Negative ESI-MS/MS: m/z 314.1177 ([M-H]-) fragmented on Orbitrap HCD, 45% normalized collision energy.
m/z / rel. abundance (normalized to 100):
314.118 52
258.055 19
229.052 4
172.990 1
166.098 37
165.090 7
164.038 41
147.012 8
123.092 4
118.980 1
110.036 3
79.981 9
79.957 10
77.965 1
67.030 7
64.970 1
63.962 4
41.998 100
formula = C13H21N3O4S
smiles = CC(C)(C)n1cc(C(=O)NS(=O)(=O)C2CCCOC2)cn1
